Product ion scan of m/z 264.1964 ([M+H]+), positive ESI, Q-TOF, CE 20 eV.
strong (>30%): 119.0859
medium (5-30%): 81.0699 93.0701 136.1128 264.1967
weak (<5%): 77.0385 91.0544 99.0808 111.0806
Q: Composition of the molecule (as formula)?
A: C16H25NO2
Q: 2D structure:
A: Cc1cccc(CNC2(CCO)CCOCC2)c1C
Q: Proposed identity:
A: 2-(4-{[(2,3-dimethylphenyl)methyl]amino}oxan-4-yl)ethan-1-ol
